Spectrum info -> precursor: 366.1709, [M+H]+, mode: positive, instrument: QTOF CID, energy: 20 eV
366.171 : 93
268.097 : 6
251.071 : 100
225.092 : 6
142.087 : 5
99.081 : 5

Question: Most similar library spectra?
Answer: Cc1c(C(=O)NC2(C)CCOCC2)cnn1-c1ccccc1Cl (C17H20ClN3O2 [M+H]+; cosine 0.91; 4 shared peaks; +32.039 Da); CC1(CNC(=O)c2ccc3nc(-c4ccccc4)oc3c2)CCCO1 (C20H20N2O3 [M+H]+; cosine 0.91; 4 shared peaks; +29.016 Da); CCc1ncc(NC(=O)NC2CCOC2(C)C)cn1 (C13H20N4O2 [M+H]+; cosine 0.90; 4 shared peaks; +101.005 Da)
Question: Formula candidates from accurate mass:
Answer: C12H24FN7O3S (-2.5 ppm), C22H23NO4 (+2.5 ppm), C22H24ClN3 (-6.2 ppm), C18H19N7O2 (+9.9 ppm); 63 CHNOPSFCl formulas within 10 ppm
Question: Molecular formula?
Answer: C22H23NO4
Question: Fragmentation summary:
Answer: 268.097 C16H14NO3+, 251.071 C16H11O3+, 225.092 C15H13O2+
Question: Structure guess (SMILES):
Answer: COc1ccc2c(-c3ccccc3)c(C(=O)NC(C)C3CCCO3)oc2c1
